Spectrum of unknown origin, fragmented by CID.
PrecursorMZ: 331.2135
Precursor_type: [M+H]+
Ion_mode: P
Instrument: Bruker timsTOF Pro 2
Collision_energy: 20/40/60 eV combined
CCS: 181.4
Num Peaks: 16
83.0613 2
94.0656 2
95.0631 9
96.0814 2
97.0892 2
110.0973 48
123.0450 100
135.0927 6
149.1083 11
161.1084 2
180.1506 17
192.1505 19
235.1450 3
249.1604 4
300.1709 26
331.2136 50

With [M+H]+ as the ion type, we get M = 331.2135 - 1.0073 = 330.2062.
Taking C18H26N4O2 from the 19 candidates at 10 ppm (+2.0 ppm error, RDBE 8).
Candidate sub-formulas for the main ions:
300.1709 C17H22N3O2+, loss of methylamine (CH5N)
249.1604 C14H21N2O2+, loss of C4H6N2
192.1505 C11H18N3+, loss of C7H9NO2
180.1506 C10H18N3+, loss of C8H9NO2
149.1083 C9H13N2+, loss of C9H14N2O2
135.0927 C8H11N2+, loss of C10H16N2O2
123.0450 C7H7O2+, loss of C11H20N4
110.0973 C7H12N+, loss of C11H15N3O2
The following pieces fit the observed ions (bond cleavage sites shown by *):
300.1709 *CCCC(CNC(=O)c1c(C)coc1C)C(*)c1ccnn1C
249.1604 *C1C(CNC(=O)c2c(C)coc2C)CCCN1C
192.1505 *CC1CCCN(C)C1c1ccnn1C
180.1506 *C1CCCN(C)C1c1ccnn1C
Everything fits Cc1coc(C)c1C(=O)NCC1CCCN(C)C1c1ccnn1C, a C18H26N4O2 molecule.
Isomers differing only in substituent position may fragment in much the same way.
